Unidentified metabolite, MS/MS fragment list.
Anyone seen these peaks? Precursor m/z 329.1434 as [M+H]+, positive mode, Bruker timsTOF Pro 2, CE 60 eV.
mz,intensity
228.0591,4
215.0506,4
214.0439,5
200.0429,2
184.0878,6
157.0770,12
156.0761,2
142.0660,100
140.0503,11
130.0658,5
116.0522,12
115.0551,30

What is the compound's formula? C17H20N4OS. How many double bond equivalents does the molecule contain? 10. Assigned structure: CCC(C)NC(=O)CSc1nnc2cc(C)c3ccccc3n12.
